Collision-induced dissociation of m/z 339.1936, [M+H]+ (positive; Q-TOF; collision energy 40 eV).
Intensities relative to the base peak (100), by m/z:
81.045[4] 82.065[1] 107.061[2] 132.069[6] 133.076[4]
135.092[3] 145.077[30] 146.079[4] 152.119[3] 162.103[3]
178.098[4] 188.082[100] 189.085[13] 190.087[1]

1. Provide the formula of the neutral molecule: C18H22N6O
2. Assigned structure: O=C(NCCc1cn2ccccc2n1)N1CCCCC1c1cn[nH]c1
